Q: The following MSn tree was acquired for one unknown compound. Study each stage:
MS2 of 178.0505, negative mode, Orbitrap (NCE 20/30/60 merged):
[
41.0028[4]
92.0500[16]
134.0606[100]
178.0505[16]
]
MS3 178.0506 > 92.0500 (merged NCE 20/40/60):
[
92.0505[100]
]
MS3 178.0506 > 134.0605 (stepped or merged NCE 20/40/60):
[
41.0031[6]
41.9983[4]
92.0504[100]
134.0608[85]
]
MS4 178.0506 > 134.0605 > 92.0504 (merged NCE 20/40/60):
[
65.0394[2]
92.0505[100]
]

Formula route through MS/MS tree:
C9H8NO3- -(C3H2O3)-> C6H6N-
C9H8NO3- -(CO2)-> C8H8NO- -(C2H2O)-> C6H6N-
Adduct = [M-H]-
Formula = C9H9NO3
Class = Benzenoids > Benzene and substituted derivatives
Name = 4-Acetamidobenzoic acid
Smiles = c1cc(NC(C)=O)ccc1C(=O)O
